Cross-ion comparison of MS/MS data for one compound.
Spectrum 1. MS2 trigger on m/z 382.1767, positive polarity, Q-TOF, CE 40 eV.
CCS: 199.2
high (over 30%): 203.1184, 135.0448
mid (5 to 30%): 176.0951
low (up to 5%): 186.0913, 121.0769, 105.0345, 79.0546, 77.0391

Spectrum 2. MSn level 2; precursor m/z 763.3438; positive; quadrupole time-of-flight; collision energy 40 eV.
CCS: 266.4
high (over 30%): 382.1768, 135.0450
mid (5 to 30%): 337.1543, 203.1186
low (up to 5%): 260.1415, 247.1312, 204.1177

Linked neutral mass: 381.1694 from 382.1767 as [M+H]+, 381.1683 from 763.3438 as [2M+H]+
- Which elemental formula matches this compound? C21H23N3O4
- Product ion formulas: from the [M+H]+ precursor, 203.1184 C12H15N2O+; 176.0951 C10H12N2O+; 135.0448 C8H7O2+; 121.0769 C7H9N2+
- Translate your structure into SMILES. CC(Nc1ccc(N2CCCC2=O)cc1)C(=O)NCc1ccc2c(c1)OCO2
